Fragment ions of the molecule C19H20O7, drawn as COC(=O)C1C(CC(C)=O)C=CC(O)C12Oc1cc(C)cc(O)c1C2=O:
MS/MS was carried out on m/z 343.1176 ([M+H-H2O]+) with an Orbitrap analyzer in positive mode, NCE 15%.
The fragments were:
(283.097 100%) <C17H15O4+>,(219.066 58%) <C12H11O4+>,(151.039 14%) <C8H7O3+>,(285.076 14%) <C16H13O5+>,(241.086 9%) <C15H13O3+>,(343.118 6%) <C19H19O6+>,(253.050 6%) <C15H9O4+>,(325.107 5%) <C19H17O5+>
